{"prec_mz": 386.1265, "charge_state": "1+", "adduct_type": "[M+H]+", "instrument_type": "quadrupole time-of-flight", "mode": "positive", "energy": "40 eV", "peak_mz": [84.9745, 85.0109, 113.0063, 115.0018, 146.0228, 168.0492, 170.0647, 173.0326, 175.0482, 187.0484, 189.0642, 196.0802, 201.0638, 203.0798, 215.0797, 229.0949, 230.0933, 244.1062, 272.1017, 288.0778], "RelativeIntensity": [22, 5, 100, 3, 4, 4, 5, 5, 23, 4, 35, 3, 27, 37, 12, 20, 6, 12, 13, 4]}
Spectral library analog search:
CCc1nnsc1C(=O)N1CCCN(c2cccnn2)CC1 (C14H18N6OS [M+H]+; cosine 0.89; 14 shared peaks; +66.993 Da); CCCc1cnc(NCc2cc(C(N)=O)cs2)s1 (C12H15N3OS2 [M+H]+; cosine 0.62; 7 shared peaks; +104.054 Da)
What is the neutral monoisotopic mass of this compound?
385.1184
Possible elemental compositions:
C13H25ClF4NO3P (-1.2 ppm), C16H18F3N5OS (+2.1 ppm), C15H29Cl2N3S2 (+3.2 ppm), C12H20F5NO7 (+8.4 ppm); 122 CHNOPSFCl formulas within 10 ppm
Which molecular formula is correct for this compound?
C16H18F3N5OS
Give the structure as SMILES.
CCc1nnsc1C(=O)N1CCCN(c2ccc(C(F)(F)F)cn2)CC1
Which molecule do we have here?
1-(4-ethyl-1,2,3-thiadiazole-5-carbonyl)-4-[5-(trifluoromethyl)pyridin-2-yl]-1,4-diazepane
